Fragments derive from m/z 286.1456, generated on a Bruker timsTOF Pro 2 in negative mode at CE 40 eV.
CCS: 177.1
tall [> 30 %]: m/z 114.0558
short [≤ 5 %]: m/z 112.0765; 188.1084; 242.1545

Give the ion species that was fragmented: [M-H]-
MolecularFormula: C17H21NO3
Parent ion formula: C17H20NO3-
Which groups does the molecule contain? carboxylic acid; amide; benzene ring; pyrrolidine
Proposed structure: O=C(O)C1CCN(C(=O)CC2CCc3ccccc3C2)C1
